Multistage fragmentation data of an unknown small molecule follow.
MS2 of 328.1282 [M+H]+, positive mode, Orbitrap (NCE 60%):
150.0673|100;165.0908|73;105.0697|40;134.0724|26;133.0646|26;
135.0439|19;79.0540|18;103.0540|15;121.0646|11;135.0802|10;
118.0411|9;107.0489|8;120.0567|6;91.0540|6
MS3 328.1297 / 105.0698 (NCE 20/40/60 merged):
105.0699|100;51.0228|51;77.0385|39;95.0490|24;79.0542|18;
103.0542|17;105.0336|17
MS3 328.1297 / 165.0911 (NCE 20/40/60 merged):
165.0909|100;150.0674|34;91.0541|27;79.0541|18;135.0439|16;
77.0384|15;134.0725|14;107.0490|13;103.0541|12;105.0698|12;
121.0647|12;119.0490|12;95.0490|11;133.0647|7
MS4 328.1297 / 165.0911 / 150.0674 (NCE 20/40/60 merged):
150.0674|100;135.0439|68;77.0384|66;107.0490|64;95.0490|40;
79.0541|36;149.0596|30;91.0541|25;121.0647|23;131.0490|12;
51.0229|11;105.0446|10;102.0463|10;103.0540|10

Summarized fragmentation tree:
C17H18N3O4+, minus C9H9N3O4 gives C8H9+
C17H18N3O4+, minus C7H5N3O2 gives C10H13O2+, minus CH3 gives C9H10O2+
1. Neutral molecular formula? C17H17N3O4
2. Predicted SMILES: O(C)c1ccc(CCn2c(=O)[nH]c3cccnc3c2=O)cc1OC
